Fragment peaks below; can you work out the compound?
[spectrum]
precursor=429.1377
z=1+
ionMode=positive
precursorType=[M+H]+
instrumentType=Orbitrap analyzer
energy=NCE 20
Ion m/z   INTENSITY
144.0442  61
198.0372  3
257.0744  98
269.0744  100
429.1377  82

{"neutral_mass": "428.1307", "precursor_ion": "C24H21N4O2S+", "formula": "C24H20N4O2S", "rdbe": "17", "smiles": "CCN1C(=O)c2cccnc2Sc2cc(CNC(=O)c3cccc4[nH]ccc34)ccc21", "name": "N-[(6-ETHYL-5-OXO-5,6-DIHYDROPYRIDO[2,3-B][1,5]BENZOTHIAZEPIN-9-YL)METHYL]-1H-INDOLE-4-CARBOXAMIDE"}
